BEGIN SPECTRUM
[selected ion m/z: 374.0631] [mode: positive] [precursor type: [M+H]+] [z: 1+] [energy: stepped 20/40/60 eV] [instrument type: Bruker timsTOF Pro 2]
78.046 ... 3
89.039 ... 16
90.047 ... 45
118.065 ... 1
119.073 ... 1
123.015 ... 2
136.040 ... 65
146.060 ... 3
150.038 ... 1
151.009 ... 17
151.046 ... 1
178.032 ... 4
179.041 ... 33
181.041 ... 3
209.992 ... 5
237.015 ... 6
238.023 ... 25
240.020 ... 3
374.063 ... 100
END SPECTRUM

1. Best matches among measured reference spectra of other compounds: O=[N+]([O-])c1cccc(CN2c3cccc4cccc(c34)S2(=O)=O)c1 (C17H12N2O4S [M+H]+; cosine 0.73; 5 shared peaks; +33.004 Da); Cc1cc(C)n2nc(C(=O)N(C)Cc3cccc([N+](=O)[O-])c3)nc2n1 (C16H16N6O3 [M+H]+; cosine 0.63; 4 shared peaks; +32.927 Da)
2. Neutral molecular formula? C17H15N3O3S2
3. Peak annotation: 151.009 C7H5NOS+, 136.040 C7H6NO2+, 90.047 C7H6+
4. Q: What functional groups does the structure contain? nitro; thioether; benzene ring; thiophene; pyrimidine
5. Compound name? 5-{[(3-nitrophenyl)methyl]sulfanyl}-8-thia-4,6-diazatricyclo[7.4.0.0,2,7]trideca-1(9),2(7),5-trien-3-one
6. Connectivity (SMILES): O=c1[nH]c(SCc2cccc([N+](=O)[O-])c2)nc2sc3c(c12)CCCC3
